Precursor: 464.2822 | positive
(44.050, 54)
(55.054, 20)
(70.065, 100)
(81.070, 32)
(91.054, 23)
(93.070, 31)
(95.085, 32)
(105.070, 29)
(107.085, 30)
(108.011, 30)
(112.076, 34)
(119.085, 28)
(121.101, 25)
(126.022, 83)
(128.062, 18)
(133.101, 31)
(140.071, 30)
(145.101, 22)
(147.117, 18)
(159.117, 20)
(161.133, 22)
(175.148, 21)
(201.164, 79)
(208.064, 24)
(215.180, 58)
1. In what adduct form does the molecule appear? [M+H-2H2O]+
2. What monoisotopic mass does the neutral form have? 499.2968
3. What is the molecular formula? C26H45NO6S
4. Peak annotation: 215.180 C16H23+; 201.164 C15H21+; 126.022 C2H8NO3S+; 112.076 C6H10NO+; 95.085 C7H11+; 81.070 C6H9+; 70.065 C4H8N+; 44.050 C2H6N+
5. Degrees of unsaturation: 5
6. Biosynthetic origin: Terpenoids / Steroids / Cholane steroids
7. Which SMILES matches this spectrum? CC(CCC(=O)NCCS(=O)(=O)O)C1CCC2C3C(O)CC4CC(O)CCC4(C)C3CCC12C
8. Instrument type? Orbitrap ID-X, MSn scans merged into one pseudo-MS2
9. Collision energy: stepped or merged NCE 20/30/40/60
